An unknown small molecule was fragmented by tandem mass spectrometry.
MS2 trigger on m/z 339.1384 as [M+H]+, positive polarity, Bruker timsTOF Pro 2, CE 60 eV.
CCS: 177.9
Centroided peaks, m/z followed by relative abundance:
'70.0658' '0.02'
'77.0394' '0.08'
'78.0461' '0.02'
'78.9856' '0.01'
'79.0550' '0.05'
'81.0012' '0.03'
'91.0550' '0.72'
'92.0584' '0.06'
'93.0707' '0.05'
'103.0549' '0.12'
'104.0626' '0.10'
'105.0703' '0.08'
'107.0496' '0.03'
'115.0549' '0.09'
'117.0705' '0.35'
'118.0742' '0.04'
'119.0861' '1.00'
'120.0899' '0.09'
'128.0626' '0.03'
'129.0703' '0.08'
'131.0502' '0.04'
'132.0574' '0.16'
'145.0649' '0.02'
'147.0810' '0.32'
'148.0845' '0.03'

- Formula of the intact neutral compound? C16H22N2O4S
- Enter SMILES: Cc1cccc2c1OCCC2NC(=O)N1CCC(S(C)(=O)=O)C1
